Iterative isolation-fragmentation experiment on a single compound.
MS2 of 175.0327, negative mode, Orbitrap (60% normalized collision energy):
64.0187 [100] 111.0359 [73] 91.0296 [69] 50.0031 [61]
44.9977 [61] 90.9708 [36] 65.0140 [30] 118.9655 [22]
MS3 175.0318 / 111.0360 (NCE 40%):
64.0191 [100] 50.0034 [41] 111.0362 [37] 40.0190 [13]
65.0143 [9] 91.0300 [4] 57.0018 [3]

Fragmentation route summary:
C6H5F2N2O2-, minus CHFO2 gives C5H4FN2-
Precursor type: [M-H]-. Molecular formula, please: C6H6F2N2O2. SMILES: O=C(O)Cn1ccc(C(F)F)n1.
